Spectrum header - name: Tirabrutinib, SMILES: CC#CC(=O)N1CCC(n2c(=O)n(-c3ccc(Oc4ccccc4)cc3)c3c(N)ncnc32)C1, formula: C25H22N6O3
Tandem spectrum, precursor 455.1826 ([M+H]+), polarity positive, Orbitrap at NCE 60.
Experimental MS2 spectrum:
m=67.0178;h=0.76 <C4H3O+>
m=68.0495;h=0.06 <C4H6N+>
m=69.0334;h=0.07 <C4H5O+>
m=70.0651;h=1.00 <C4H8N+>
m=96.0443;h=0.06 <C5H6NO+>
m=123.0301;h=0.21
m=136.0757;h=0.67 <C8H10NO+>
m=150.0411;h=0.63 <C5H4N5O+>
m=170.0728;h=0.06 <C12H10O+>
m=184.0750;h=0.05
m=197.0600;h=0.06
m=199.0855;h=0.03
m=210.0539;h=0.03
m=226.0726;h=0.46 <C11H8N5O+>
m=227.0804;h=0.60
m=320.1141;h=0.68 <C17H14N5O2+>
